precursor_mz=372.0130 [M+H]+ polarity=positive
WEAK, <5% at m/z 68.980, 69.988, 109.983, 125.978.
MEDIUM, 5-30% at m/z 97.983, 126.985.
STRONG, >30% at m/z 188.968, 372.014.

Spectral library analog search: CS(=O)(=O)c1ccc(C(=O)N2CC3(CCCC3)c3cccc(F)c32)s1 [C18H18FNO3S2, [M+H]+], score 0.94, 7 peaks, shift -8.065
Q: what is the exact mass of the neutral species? 371.0053
Candidate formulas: C15H14ClNO4S2 (+1.2 ppm), C14H3F2N7O2S (+5.5 ppm), C11H7F5N3O4P (-10.0 ppm); 155 CHNOPSFCl formulas within 10 ppm
Predicted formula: C15H14ClNO4S2
Peak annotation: 188.968 C6H5O3S2+
What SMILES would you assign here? CC1CN(C(=O)c2ccc(S(C)(=O)=O)s2)c2cccc(Cl)c2O1
Structure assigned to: 8-chloro-4-(5-methanesulfonylthiophene-2-carbonyl)-2-methyl-3,4-dihydro-2H-1,4-benzoxazine
MS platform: Bruker timsTOF Pro 2
Energy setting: 20/40/60 eV combined
Collision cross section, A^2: 183.4
